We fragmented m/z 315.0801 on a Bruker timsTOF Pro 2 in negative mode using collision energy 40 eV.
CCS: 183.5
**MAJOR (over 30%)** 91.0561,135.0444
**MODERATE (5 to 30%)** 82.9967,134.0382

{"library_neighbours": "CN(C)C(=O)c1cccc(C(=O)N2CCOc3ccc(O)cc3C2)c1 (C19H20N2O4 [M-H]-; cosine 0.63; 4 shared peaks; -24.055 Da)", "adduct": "[M-H]-", "neutral_mass": "316.0882", "formula": "C16H16N2O3S", "fragments": "135.0444 C8H7O2-; 134.0382 C8H6O2-; 91.0561 C7H7-; 82.9967 C4H3S-", "smiles": "O=C(O)c1cccc(CN2CCNC(=O)C2c2cccs2)c1"}
